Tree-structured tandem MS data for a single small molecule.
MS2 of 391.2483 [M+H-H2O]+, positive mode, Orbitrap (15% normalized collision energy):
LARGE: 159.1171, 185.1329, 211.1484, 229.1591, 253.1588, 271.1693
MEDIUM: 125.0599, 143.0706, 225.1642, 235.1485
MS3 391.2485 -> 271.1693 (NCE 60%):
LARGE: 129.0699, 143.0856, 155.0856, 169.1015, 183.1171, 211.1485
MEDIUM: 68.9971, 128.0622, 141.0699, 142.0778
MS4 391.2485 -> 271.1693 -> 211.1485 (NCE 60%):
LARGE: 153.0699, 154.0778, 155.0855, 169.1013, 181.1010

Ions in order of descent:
C23H35O5+ -(C5H12O3)-> C18H23O2+ -(C2H4O2)-> C16H19+
- Formula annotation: C23H36O6
- Library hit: Mevinic acid
- Annotated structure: CCC(C)C(=O)OC1CCC=C2C=CC(C)C(CCC(O)CC(O)CC(=O)O)C21
- In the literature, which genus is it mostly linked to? Penicillium
